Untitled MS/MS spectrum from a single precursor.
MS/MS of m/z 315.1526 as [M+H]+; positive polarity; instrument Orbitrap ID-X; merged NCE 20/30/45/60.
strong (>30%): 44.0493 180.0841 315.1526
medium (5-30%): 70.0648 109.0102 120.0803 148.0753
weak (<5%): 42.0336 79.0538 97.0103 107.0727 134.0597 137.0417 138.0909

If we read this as [M+H]+, the neutral should be 315.1526 - 1.0073 = 314.1453 Da.
Candidate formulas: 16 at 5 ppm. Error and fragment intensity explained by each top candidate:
C18H22N2OS +0.1 ppm, 100%
C10H18N8O4 +0.7 ppm, 96%
C15H23FN2O2S -3.5 ppm, 100%
Coverage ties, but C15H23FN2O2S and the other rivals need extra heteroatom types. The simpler C18H22N2OS is right (+0.1 ppm; RDBE 9).
The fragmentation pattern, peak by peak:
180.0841 C10H14NS+, loss of C8H9NO
148.0753 C9H10NO+, loss of C9H13NS
137.0417 C8H9S+, loss of C10H14N2O
120.0803 C8H10N+, loss of C10H13NOS
109.0102 C6H5S+, loss of C12H18N2O
70.0648 C4H8N+, loss of C14H15NOS
44.0493 C2H6N+, loss of C16H17NOS
Cleavage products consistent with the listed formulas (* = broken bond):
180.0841 *CN1CCC(c2cccs2)CC1
148.0753 *CC(=O)Nc1ccccc1C
ID: c1(C2CCN(CC(=O)Nc3ccccc3C)CC2)cccs1  FORMULA: C18H22N2OS
